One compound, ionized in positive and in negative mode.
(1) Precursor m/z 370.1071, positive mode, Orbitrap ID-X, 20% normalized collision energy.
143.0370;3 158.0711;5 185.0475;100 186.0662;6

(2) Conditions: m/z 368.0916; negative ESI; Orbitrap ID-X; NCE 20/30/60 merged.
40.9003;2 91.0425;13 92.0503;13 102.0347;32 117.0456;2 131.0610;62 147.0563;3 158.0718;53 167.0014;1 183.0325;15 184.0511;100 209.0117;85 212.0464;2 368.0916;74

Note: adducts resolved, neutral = 369.0998 from 370.1071 as [M+H]+; 369.0989 from 368.0916 as [M-H]-.
Q: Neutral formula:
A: C18H16ClN5O2
Q: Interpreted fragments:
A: from the [M-H]- precursor, 209.0117 C9H6ClN2O2-, 184.0511 C10H6N3O-, 158.0718 C9H8N3-, 131.0610 C8H7N2-, 102.0347 C7H4N-
Q: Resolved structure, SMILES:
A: c1c(NC(=O)Cc2cnn(-c3ccccc3)n2)ccc(Cl)c1NC(C)=O
